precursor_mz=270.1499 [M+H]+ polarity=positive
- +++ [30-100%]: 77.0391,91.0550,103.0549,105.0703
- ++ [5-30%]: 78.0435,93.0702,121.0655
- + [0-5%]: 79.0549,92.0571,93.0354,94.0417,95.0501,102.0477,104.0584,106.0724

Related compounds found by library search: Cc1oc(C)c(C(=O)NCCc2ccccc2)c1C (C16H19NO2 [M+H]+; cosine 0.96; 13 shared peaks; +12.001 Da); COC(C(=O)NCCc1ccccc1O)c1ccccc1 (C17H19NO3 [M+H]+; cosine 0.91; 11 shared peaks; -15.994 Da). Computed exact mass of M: 269.1416. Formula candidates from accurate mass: C7H20FN7OS (-2.9 ppm), C8H21FN5O2P (+3.5 ppm), C17H19NO2 (+3.9 ppm), C12H17F2N5 (-9.6 ppm); 17 CHNOPSFCl formulas within 10 ppm. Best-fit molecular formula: C17H19NO2. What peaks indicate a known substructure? 91.0550 = benzyl/tropylium; 77.0391 = phenyl. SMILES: Cc1ccc(CC(=O)NCCc2ccc(O)cc2)cc1. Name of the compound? N-[2-(4-hydroxyphenyl)ethyl]-2-(4-methylphenyl)acetamide. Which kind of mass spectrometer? Bruker timsTOF Pro 2. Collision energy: 60 eV.
